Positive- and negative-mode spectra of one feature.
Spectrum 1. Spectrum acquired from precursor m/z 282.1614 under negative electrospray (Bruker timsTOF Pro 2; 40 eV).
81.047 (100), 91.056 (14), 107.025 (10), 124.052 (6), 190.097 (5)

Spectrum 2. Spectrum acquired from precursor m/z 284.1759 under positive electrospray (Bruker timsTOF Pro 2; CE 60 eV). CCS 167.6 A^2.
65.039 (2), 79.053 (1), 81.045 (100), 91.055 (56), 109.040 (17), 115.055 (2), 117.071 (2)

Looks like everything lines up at 283.1687 from 282.1614 as [M-H]-; 283.1686 from 284.1759 as [M+H]+ neutral.
1. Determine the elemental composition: C17H21N3O
2. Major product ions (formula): from the [M+H]+ precursor, 109.040 C5H5N2O+, 91.055 C7H7+, 81.045 C4H5N2+
3. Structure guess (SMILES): O=C(Cc1ccn[nH]1)NC1(Cc2ccccc2)CCCC1
